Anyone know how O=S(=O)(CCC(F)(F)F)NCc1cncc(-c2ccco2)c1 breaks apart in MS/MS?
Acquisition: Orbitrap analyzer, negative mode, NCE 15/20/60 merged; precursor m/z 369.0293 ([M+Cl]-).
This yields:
strong (>30%): 63.9617 [O2S-] 64.9695 [HO2S-] 144.0443 [C9H6NO-] 237.0319 333.0505 [C13H12F3N2O3S-]
medium (5-30%): 313.0453 [C13H11F2N2O3S-]
